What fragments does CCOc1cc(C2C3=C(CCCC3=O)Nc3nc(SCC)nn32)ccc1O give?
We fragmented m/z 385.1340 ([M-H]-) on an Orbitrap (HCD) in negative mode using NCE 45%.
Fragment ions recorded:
m/z|intensidad
44.9976|8
57.9751|29
108.0210|24
109.0289|20
219.0341|14
247.0658|22
295.0836|100
327.0561|7
356.0952|27
385.1343|14
